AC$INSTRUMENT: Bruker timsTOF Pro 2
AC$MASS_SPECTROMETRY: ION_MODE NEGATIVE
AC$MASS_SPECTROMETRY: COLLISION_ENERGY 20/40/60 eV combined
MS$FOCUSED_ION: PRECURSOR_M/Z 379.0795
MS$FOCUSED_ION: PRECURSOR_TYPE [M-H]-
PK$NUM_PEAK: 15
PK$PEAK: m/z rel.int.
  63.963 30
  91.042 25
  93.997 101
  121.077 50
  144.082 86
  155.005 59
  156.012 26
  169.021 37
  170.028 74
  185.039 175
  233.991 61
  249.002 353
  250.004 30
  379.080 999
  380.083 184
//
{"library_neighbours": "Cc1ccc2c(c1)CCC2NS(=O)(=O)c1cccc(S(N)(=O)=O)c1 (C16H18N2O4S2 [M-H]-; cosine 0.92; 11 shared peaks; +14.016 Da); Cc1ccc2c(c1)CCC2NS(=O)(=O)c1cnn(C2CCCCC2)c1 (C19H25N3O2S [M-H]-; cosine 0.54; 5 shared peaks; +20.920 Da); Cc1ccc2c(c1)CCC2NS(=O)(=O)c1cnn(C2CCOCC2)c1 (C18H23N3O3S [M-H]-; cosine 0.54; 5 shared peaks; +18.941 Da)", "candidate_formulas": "C17H20N2O4S2 (+0.9 ppm), C20H16F4OS (+2.6 ppm), C16H23Cl2FN2OS (-6.4 ppm), C10H20F3N4O4PS (-7.2 ppm); 171 CHNOPSFCl formulas within 10 ppm", "formula": "C17H20N2O4S2", "precursor_ion": "C17H19N2O4S2-", "rdbe": "9", "smiles": "CNS(=O)(=O)c1cccc(S(=O)(=O)NC2CCc3cc(C)ccc32)c1"}
